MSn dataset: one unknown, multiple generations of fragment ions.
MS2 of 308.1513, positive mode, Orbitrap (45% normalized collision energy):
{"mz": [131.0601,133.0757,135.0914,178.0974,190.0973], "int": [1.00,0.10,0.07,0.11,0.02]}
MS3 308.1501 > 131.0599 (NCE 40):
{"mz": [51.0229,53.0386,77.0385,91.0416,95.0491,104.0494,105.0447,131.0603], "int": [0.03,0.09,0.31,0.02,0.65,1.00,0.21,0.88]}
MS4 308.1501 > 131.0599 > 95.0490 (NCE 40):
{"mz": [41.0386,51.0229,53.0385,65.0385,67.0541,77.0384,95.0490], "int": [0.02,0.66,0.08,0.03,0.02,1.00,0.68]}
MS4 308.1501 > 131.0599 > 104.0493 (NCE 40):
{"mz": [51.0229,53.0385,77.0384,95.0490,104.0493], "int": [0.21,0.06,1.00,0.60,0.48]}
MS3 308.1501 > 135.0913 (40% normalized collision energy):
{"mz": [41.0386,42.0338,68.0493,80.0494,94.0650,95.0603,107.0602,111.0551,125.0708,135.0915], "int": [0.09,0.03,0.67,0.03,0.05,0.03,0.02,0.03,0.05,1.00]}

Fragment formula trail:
C17H18N5O+ -(C9H11N3O)-> C8H7N2+ -(CHN)-> C7H6N+
C17H18N5O+ -(C9H7N3O)-> C8H11N2+
Adduct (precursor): [M+H]+. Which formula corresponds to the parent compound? C17H17N5O. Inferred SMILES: Cc1cc(C(=O)NCc2nc3ccccc3[nH]2)nc(C2CC2)n1.
